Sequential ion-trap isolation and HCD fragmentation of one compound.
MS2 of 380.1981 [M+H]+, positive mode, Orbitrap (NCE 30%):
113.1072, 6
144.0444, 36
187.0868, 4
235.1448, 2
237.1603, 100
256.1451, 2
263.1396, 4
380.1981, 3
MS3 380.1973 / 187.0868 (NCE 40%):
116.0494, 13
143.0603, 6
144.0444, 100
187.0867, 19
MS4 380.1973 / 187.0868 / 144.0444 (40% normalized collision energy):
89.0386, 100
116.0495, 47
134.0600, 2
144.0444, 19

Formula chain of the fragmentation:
C22H26N3O3+, minus C11H15NO2 gives C11H11N2O+, minus C2H5N gives C9H6NO+
1. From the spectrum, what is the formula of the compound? C22H25N3O3
2. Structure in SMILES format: N1(CCOc2ccc(OC)cc2)CCN(C(=O)c2cc3ccccc3[nH]2)CC1
